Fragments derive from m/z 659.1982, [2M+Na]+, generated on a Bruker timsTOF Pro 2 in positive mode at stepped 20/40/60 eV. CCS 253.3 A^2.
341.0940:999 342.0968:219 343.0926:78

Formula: C16H18N2O3S
Precursor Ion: C32H36N4NaO6S2+
